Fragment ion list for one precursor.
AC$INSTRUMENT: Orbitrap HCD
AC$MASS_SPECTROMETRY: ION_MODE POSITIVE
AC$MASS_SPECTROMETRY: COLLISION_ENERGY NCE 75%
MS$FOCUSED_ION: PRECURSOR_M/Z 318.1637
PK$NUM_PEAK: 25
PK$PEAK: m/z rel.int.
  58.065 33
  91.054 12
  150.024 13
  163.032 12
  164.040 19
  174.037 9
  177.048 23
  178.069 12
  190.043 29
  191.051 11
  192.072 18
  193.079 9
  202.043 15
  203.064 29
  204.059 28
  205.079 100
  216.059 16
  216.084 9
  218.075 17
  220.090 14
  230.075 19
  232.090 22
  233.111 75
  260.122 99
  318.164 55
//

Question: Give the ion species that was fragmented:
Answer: [M+H]+
Question: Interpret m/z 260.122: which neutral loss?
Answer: C3H6O
Question: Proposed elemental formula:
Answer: C17H23N3OS
Question: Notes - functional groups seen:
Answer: morpholine; thiophene; pyrimidine
Question: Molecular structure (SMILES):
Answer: CC1CN(c2ncnc3sc4c(c23)CCCCC4)CC(C)O1
